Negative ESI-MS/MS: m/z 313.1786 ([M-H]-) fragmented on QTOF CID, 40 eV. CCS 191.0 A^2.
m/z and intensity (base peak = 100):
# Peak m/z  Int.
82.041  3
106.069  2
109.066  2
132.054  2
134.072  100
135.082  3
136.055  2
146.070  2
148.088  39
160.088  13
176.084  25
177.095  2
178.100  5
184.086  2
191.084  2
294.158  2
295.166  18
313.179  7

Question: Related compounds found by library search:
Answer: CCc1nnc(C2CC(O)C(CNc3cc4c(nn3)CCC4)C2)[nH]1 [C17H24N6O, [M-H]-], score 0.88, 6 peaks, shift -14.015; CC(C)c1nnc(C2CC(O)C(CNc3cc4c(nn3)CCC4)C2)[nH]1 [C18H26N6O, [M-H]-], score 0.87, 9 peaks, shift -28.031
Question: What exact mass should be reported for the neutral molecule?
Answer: 314.1855
Question: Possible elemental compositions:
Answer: C16H22N6O (+1.2 ppm), C13H28F2N2O2S (+6.1 ppm), C20H26O3 (-7.4 ppm); 23 CHNOPSFCl formulas within 10 ppm
Question: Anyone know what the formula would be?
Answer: C16H22N6O
Question: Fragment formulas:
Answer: 295.166 C16H19N6-; 176.084 C9H10N3O-; 160.088 C9H10N3-; 148.088 C8H10N3-; 134.072 C7H8N3-
Question: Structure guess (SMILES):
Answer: Cc1nnc(C2CC(O)C(CNc3cc4c(nn3)CCC4)C2)[nH]1
